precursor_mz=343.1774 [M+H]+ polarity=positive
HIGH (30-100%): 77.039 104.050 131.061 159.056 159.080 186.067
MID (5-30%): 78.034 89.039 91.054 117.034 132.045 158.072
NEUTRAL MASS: 342.1692
FORMULA: C18H22N4O3
PRECURSOR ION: C18H23N4O3+
SMILES: Cc1cc(C(=O)N2CCCC(CC(=O)O)CC2)ccc1-n1cncn1
INSTRUMENT: Bruker timsTOF Pro 2
COLLISION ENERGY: 60 eV
CCS: 193.5
